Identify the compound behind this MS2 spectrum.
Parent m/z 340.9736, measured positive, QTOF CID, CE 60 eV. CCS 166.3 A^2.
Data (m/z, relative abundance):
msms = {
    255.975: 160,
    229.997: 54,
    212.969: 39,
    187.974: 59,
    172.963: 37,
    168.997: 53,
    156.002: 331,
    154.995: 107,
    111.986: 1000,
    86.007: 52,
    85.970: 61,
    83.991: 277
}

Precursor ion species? [M+H]+. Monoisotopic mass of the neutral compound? 339.9656. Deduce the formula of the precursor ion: C12H7ClFN4OS2+. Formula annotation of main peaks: 255.975 C9H4ClFN3OS+, 229.997 C8H6ClFN3S+, 111.986 C4H2NOS+. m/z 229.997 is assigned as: C8H6ClFN3S+. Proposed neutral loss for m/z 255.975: C3H3NS. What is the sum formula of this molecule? C12H6ClFN4OS2. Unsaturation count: 11. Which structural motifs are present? amide; benzene ring; thiazole; aryl fluoride; aryl chloride. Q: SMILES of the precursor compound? c1scnc1C(=O)Nc1nnc(-c2c(F)cccc2Cl)s1.
